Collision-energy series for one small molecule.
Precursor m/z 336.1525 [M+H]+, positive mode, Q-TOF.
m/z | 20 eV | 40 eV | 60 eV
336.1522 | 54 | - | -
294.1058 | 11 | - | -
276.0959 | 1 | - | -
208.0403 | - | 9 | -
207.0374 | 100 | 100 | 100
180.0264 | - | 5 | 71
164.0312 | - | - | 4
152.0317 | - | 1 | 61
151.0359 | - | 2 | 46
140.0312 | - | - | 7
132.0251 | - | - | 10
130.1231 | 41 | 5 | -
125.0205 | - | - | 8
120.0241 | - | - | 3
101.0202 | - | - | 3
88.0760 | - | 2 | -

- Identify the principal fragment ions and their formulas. 294.1058 C14H14F2N3O2+; 207.0374 C10H5F2N2O+; 130.1231 C7H16NO+
- Neutral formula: C17H19F2N3O2
- Identify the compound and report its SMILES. CC(C)OC1CCN(C(=O)c2c[nH]nc2-c2c(F)cccc2F)C1
- What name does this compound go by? 3-(2,6-difluorophenyl)-4-[(3R)-3-(propan-2-yloxy)pyrrolidine-1-carbonyl]-1H-pyrazole
